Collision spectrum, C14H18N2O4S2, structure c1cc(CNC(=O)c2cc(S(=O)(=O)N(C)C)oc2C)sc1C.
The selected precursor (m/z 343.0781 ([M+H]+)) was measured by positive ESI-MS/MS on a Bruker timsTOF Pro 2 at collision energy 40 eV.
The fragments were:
**s, above 30% of base peak** 111.0274 [C6H7S+]
**m, 5-30%** 96.0814 [C6H10N+], 124.0763, 216.0333 [C8H10NO4S+]
**w, below 5%** 77.0393, 78.0470, 82.0652 [C5H8N+], 113.0236, 152.0719
Collision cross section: 183.5
